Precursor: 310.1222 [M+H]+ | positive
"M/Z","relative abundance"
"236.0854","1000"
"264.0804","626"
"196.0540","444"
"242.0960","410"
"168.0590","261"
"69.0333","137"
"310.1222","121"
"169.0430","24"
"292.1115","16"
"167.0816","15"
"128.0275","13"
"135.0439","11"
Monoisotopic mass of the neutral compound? 309.1147
Formula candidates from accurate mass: C14H19N3O3S (+0.7 ppm), C14H16F5NO (-0.9 ppm), C8H20N7O2PS (+4.0 ppm); 19 CHNOPSFCl formulas within 5 ppm
Based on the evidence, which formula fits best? C14H19N3O3S
Major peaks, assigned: 264.0804 C12H14N3O2S+; 242.0960 C10H16N3O2S+; 236.0854 C11H14N3OS+; 196.0540 C8H10N3OS+; 168.0590 C7H10N3S+
Number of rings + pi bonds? 7
Deduced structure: CCOC(=O)C(CC)Sc1ccc(NC(=O)C2CC2)nn1
Which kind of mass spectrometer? Orbitrap ID-X
Collision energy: 30% (normalized)
